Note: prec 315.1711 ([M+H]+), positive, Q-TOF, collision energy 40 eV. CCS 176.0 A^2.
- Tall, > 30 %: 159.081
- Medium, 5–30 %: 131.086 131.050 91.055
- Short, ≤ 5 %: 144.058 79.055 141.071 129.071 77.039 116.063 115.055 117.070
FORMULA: C18H22N2O3
SMILES: Cc1c(C(C)NC(=O)NC2C=CC(CO)C2)oc2ccccc12
